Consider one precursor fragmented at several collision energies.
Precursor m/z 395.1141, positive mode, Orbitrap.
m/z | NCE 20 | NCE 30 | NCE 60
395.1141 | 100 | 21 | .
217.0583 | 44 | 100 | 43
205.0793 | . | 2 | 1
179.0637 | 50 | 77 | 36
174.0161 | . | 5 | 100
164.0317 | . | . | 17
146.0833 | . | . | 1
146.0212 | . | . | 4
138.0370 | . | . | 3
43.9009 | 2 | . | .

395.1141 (C18H18F3N4OS+) dominates at low energy and 174.0161 (C7H3F3NO+) at high energy.
Selected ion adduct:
[M+H]+
What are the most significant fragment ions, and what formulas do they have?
217.0583 C9H8F3N2O+, 179.0637 C9H11N2S+, 174.0161 C7H3F3NO+
Neutral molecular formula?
C18H17F3N4OS
Structure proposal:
c1(-c2ccsc2)c(C)nn(CCNC(=O)c2ccc(C(F)(F)F)nc2)c1C
